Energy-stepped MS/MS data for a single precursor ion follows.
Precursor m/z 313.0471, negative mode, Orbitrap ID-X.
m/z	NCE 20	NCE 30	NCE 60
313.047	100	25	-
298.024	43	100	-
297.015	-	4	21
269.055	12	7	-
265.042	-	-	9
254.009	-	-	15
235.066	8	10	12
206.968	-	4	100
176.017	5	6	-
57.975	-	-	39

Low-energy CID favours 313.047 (C16H13N2OS2-), whereas high-energy CID favours 206.968 (C8H3N2OS2-).
adduct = [M-H]-
fragments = 298.024 C15H10N2OS2-; 297.015 C15H9N2OS2-; 206.968 C8H3N2OS2-
formula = C16H14N2OS2
smiles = CSc1nc2ccc(NC(=O)c3ccccc3C)cc2s1
